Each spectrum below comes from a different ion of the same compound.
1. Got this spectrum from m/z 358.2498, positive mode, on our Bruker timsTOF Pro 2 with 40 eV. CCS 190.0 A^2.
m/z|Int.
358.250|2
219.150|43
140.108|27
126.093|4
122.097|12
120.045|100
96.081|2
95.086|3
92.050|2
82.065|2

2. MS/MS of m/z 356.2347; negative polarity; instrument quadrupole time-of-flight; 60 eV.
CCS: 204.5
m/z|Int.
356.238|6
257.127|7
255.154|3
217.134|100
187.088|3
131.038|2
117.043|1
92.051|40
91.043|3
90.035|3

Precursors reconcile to 357.2425 from 358.2498 as [M+H]+, 357.2420 from 356.2347 as [M-H]-.
1. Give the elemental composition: C21H31N3O2
2. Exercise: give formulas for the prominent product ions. from the [M+H]+ precursor, 219.150 C13H19N2O+, 140.108 C8H14NO+, 126.093 C7H12NO+, 122.097 C8H12N+, 120.045 C7H6NO+
3. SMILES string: N(C(=O)CCC1CCNCC1)c1ccc(C(=O)N2CCCCCC2)cc1
4. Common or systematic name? N-[4-(azepane-1-carbonyl)phenyl]-3-(piperidin-4-yl)propanamide
